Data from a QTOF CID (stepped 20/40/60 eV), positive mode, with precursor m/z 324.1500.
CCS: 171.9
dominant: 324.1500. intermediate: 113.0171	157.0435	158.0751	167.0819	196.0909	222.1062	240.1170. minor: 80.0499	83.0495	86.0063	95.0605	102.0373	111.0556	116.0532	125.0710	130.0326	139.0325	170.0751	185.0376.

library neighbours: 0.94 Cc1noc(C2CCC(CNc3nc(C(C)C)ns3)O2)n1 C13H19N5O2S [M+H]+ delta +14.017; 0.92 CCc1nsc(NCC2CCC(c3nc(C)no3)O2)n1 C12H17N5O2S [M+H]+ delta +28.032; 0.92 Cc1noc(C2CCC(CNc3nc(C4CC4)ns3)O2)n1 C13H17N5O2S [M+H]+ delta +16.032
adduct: [M+H]+
neutral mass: 323.1416
candidate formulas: C14H21N5O2S (+3.5 ppm), C8H21ClF3N7O (-6.5 ppm), C11H25N5O2S2 (-6.9 ppm), C13H20F3N3O3 (-9.1 ppm); 36 CHNOPSFCl formulas within 10 ppm
formula: C14H21N5O2S
precursor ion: C14H22N5O2S+
smiles: Cc1noc(C2CCC(CNc3nc(C(C)(C)C)ns3)O2)n1
